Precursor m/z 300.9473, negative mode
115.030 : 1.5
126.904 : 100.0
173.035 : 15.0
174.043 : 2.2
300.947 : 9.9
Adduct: [M-H]-
Neutral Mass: 301.9552
Formula: C9H7IN2O2
Precursor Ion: C9H6IN2O2-
Fragments: 173.035 C9H5N2O2-, 126.904 I-
Smiles: [nH]1nc2cc(C(=O)OC)ccc2c1I
Instrument: Orbitrap ID-X
Collision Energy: 45% (normalized)
